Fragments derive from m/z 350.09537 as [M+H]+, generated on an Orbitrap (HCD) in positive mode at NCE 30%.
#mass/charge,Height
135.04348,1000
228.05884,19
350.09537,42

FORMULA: C19H15N3O2S
FRAGMENTS: 135.04348 C8H7O2+
SMILES: Cc1cc2nnc(SCc3ccc4c(c3)OCO4)n2c2ccccc12
